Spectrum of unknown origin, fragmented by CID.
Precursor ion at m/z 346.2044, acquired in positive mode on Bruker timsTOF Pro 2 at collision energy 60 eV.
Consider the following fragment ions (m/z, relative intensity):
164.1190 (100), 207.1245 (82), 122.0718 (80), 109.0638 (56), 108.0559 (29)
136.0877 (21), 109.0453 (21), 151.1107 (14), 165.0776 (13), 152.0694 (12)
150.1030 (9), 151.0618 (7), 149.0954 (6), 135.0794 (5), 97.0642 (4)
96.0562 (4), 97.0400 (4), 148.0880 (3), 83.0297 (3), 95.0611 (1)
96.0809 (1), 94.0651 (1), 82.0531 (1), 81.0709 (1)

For [M+H]+ the neutral molecule weighs 346.2044 - 1.0073 = 345.1971.
Taking C18H24FN5O from the 27 candidates at 10 ppm (+1.8 ppm error, RDBE 9).
Fragment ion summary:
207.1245 C10H15N4O+, loss of C8H10FN
165.0776 C7H9N4O+, loss of C11H16FN
122.0718 C6H8N3+, loss of C12H17FN2O
109.0453 C7H6F+, loss of C11H19N5O; fluorobenzyl
108.0559 C5H6N3+, loss of C13H19FN2O
The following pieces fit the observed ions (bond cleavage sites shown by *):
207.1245 *C(=O)NCCc1nnc2n1CCCCC2
109.0453 *Cc1ccc(F)cc1
The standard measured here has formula C18H24FN5O and structure CN(Cc1ccc(F)cc1)C(=O)NCCc1nnc2n1CCCCC2.
